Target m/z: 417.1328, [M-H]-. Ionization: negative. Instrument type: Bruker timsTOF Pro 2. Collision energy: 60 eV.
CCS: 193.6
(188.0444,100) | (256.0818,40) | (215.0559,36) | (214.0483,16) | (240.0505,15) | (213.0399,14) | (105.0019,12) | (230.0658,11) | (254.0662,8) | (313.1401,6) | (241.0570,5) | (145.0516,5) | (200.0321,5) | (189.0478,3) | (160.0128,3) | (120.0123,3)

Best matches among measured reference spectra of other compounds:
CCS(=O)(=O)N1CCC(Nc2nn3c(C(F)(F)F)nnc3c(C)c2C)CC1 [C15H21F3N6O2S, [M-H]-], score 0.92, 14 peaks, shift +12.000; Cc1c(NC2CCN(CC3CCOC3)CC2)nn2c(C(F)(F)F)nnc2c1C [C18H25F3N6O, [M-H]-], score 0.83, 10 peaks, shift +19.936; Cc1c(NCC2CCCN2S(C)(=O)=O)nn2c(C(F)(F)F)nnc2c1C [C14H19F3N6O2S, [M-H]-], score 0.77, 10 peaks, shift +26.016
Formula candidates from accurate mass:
C16H21F3N6O2S (+0.5 ppm), C18H25ClF2N4OS (-1.2 ppm), C17H29ClF2O5S (+2.0 ppm), C11H24F2N8O3S2 (+4.8 ppm); 198 CHNOPSFCl formulas within 10 ppm
Identify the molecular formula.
C16H21F3N6O2S
Assigned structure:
C1(S(=O)(=O)N2CCC(Nc3nn4c(C(F)(F)F)nnc4c(C)c3C)CC2)CC1
